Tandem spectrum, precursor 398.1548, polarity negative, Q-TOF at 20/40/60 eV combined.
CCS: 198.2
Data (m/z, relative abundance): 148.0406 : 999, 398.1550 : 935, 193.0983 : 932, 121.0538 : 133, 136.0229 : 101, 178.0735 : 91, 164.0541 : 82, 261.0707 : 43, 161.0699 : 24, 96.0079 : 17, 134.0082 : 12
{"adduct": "[M-H]-", "formula": "C21H25N3O3S", "smiles": "c1(C)ccc(OC)c(NC(=O)CNC(=O)CN2CCCSc3ccccc32)c1"}
